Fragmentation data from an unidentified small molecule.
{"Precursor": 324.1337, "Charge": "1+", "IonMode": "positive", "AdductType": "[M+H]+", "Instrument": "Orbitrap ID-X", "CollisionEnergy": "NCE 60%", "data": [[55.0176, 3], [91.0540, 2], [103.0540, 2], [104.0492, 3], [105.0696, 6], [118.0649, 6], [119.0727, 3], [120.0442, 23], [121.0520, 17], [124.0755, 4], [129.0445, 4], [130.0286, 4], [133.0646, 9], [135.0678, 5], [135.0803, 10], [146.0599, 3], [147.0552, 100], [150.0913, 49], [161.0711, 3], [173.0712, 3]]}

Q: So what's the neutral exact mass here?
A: 323.1270
Q: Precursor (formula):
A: C18H18N3O3+
Q: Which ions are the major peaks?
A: 150.0913 C9H12NO+, 147.0552 C8H7N2O+, 135.0678 C8H9NO+, 133.0646 C9H9O+, 130.0286 C8H4NO+, 121.0520 C7H7NO+, 120.0442 C7H6NO+, 118.0649 C8H8N+
Q: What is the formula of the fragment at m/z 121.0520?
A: C7H7NO+
Q: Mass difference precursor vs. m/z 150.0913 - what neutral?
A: C9H6N2O2
Q: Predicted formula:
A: C18H17N3O3
Q: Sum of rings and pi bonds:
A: 12
Q: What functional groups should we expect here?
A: amide; methoxy; benzene ring; pyrimidine
Q: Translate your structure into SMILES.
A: COc1ccccc1NC(=O)C(C)n1cnc2ccccc2c1=O
